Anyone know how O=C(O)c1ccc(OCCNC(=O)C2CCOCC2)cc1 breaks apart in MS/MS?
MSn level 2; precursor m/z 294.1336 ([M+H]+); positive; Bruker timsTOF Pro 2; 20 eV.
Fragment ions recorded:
+ below 5%: 67.055 [C5H7+] | ++ 5-30%: 113.061 [C6H9O2+] / 276.123 [C15H18NO4+] / 294.134 [C15H20NO5+] | +++ above 30% of base peak: 85.065 [C5H9O+] / 121.029 [C7H5O2+] / 156.103 [C8H14NO2+] / 164.071 [C9H10NO2+] / 182.082 [C9H12NO3+]
Collision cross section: 173.5
